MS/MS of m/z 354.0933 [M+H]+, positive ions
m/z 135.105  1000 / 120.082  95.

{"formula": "C17H20ClNO3S", "smiles": "CCc1cccc(C)c1NS(=O)(=O)c1cc(Cl)c(C)cc1OC", "instrument": "Bruker timsTOF Pro 2", "collision_energy": "20 eV", "ccs": "178.6"}
